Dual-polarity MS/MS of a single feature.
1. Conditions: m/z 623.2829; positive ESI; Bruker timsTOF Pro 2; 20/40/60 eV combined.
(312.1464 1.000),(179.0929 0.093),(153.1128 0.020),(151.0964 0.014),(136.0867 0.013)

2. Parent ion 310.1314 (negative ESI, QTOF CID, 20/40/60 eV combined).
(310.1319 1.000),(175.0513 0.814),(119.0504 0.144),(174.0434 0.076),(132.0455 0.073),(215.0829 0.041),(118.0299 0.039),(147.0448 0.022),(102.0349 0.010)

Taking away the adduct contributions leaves 311.1378 from 623.2829 as [2M+H]+; 311.1387 from 310.1314 as [M-H]-.
FORMULA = C16H17N5O2
FRAGMENTS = from the [M-H]- precursor, 215.0829 C12H11N2O2-, 175.0513 C9H7N2O2-, 132.0455 C8H6NO-, 118.0299 C7H4NO-
SMILES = Cc1nnc2n1CC(NC(=O)Cc1noc3ccccc13)CC2
